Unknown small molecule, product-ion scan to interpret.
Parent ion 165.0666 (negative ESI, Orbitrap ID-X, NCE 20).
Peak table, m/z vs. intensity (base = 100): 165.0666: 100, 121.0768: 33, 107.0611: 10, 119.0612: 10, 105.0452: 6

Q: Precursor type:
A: [M-H]-
Q: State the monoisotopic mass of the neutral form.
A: 166.0742
Q: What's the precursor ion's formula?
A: C8H9N2O2-
Q: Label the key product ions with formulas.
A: 121.0768 C7H9N2-; 119.0612 C7H7N2-; 107.0611 C6H7N2-
Q: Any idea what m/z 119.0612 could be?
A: C7H7N2-
Q: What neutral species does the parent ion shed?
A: CO2 (carbon dioxide) to 121.0768, CH2O2 (formic acid (or H2O + CO)) to 119.0612
Q: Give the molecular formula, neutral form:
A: C8H10N2O2
Q: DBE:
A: 5
Q: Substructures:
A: carboxylic acid, pyrazole
Q: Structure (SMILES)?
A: O=C(O)Cn1ccc(C2CC2)n1
